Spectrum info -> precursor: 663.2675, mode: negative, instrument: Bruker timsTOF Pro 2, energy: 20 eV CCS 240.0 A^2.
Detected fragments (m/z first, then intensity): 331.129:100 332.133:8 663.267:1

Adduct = [2M-H]-
Formula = C17H20N2O5
Precursor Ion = C34H39N4O10-
